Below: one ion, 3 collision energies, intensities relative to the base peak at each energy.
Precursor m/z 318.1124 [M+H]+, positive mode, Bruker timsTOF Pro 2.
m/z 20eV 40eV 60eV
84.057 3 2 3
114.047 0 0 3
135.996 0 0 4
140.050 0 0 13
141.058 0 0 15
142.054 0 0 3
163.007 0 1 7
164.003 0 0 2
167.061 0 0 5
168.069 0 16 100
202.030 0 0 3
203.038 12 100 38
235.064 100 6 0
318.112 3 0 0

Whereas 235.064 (C12H12ClN2O+) is the most intense fragment under gentle conditions, 168.069 (C11H8N2+) prevails under harsh ones.
Formula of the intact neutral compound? C15H16ClN5O. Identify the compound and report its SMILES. C(#N)c1ccc(N2CC(OC)CC2c2nncn2C)cc1Cl.
